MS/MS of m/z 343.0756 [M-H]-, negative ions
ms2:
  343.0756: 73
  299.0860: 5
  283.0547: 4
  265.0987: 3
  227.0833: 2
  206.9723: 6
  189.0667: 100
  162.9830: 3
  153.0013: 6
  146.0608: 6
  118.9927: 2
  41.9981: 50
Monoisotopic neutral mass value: 344.0831. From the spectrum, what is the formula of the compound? C17H16N2O4S. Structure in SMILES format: O=C(O)CC(NC(=O)c1ccc2c(c1)CCC(=O)N2)c1cccs1. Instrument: Orbitrap ID-X. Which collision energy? stepped or merged NCE 20/30/60.
